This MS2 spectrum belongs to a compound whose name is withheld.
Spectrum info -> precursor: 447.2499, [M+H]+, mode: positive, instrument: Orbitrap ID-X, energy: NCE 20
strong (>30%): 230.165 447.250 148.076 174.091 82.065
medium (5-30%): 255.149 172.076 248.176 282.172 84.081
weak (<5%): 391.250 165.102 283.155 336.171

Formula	C25H30N6O2
Smiles	c1(C(=O)NC2CCN(C(=O)c3cn(-c4ccc(C)c(C)c4)nn3)CC2)cccc(N(C)C)c1
